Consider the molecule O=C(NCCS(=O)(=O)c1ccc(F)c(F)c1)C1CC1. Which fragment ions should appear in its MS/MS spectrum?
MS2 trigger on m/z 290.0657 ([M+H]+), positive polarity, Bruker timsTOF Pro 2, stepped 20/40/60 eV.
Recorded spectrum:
strong (>30%): 69.0337 222.0397
medium (5-30%): 113.0205 290.0655
weak (<5%): 112.0767 176.9824 224.0393
